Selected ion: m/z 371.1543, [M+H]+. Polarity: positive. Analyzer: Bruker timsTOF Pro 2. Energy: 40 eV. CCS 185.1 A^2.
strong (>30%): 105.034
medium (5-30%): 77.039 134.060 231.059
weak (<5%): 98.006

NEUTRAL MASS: 370.1463
PRECURSOR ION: C19H23N4O2S+
FRAGMENTS: 231.059 C12H11N2OS+, 134.060 C8H8NO+, 105.034 C7H5O+
DIAGNOSTIC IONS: 105.034 = benzoyl, 77.039 = phenyl
FORMULA: C19H22N4O2S
RDBE: 11
GROUPS: amide, lactam, tertiary amine, benzene ring, piperazine, thiazole
SMILES: O=C(NCc1nc(CN2CCN3C(=O)CCC3C2)cs1)c1ccccc1
NAME: N-{[4-({6-oxo-octahydropyrrolo[1,2-a]pyrazin-2-yl}methyl)-1,3-thiazol-2-yl]methyl}benzamide
